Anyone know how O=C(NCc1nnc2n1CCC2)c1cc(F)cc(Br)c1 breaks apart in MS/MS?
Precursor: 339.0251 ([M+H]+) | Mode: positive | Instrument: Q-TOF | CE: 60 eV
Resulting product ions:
#Ion m/z|abundance %
65.038|2
67.054|3
68.049|5
82.040|6
93.058|9
94.022|25
110.059|2
110.072|15
122.072|31
172.940|100
200.938|49
Ion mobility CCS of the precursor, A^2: 172.9
